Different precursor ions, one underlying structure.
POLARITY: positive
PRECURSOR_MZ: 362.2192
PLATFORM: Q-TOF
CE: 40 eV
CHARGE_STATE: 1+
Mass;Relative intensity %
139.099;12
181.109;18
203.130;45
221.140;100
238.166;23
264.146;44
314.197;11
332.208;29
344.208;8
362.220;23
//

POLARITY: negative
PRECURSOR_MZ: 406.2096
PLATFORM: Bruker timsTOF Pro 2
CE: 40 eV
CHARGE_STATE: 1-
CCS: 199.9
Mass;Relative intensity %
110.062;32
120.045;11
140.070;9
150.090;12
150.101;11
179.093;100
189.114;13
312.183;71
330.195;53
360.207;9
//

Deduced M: 361.2119 from 362.2192 as [M+H]+; 361.2114 from 406.2096 as [M+HCOO]-.
{"formula": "C18H27N5O3", "fragments": "from the [M+H]+ precursor, 332.208 C17H26N5O2+; 264.146 C12H18N5O2+; 238.166 C11H20N5O+; 221.140 C11H17N4O+; 203.130 C11H15N4+", "smiles": "C(NC(=O)CC1=CCOCC1)C1CC(O)CN1c1cc(N(C)C)ncn1"}
